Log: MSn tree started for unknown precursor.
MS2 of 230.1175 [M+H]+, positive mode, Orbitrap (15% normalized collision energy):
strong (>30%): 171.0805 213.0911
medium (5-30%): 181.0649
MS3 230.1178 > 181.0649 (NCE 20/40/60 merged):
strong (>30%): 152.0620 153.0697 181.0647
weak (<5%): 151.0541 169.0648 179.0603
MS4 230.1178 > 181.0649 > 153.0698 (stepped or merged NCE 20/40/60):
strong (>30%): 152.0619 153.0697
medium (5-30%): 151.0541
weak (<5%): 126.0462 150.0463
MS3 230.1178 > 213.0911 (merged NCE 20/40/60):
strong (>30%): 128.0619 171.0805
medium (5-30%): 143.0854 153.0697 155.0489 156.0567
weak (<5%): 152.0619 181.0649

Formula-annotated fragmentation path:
C14H16NO2+ -(CH7NO)-> C13H9O+ -(CO)-> C12H9+
C14H16NO2+ -(H3N)-> C14H13O2+
1. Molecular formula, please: C14H15NO2
2. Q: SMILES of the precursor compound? COC(=O)CC(N)c1cccc2ccccc12
3. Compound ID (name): Methyl (3R)-3-amino-3-(naphthalen-1-yl)propanoate
